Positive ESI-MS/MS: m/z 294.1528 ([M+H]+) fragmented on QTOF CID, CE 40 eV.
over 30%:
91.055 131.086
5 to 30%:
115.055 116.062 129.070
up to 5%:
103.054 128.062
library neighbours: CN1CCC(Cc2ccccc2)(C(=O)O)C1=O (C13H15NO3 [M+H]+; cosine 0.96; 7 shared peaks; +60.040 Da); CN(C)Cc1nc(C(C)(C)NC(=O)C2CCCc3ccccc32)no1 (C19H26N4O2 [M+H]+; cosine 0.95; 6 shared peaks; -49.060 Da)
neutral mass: 293.1449
candidate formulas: C16H23NO2S (+2.0 ppm), C12H23NO7 (-6.6 ppm), C8H19F4N5O2 (-6.7 ppm), C8H20ClN9O (-8.2 ppm); 14 CHNOPSFCl formulas within 10 ppm
formula: C16H23NO2S
diagnostic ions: 91.055 = benzyl/tropylium
groups: sulfone, tertiary amine, benzene ring
smiles: CC1(CS(C)(=O)=O)CN(CC2CC2c2ccccc2)C1
